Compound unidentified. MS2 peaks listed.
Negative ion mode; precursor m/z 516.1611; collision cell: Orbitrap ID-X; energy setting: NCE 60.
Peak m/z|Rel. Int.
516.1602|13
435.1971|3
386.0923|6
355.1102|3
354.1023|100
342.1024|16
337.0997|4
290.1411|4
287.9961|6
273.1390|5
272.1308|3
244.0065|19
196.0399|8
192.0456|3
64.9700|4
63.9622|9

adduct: [M-H]-
neutral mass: 517.1705
fragments: 64.9700 HO2S-; 63.9622 O2S-
formula: C25H31N3O5S2
smiles: O=S(=O)(NC1CCCCC1)c1ccc2c(c1)C(=NO)c1cc(S(=O)(=O)NC3CCCCC3)ccc1-2
name: FIN56
